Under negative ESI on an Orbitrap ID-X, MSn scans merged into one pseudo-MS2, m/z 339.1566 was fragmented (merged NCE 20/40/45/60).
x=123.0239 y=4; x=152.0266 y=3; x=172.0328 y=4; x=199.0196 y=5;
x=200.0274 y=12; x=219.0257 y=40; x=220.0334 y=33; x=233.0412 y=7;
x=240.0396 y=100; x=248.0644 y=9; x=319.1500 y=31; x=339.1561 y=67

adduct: [M-H]-
formula: C19H23F3O2
fragments: 319.1500 C19H21F2O2-; 200.0274 C12H5FO2-; 199.0196 C12H4FO2-; 152.0266 C11H4O-; 123.0239 C10H3-
name: (E/Z)-E64FC26
smiles: CCCCCCCCC=C1C=C(C(F)(F)F)c2cc(O)c(O)cc21
